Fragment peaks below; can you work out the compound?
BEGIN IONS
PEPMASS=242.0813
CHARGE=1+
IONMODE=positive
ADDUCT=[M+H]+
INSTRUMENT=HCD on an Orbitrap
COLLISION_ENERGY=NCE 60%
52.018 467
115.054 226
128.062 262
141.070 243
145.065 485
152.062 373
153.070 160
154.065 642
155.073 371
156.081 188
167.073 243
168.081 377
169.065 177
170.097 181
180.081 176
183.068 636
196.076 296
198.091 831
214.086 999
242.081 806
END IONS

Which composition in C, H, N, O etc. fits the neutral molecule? C14H11NO3. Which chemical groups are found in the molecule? carboxylic acid; benzene ring; pyridine. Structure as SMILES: O=C(O)c1cncc(-c2ccc3c(c2)CCO3)c1.
